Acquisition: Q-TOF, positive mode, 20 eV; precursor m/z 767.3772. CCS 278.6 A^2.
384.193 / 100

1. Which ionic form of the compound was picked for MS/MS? [2M+H]+
2. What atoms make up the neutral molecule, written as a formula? C21H25N3O4
3. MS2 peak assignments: 384.193 C21H26N3O4+
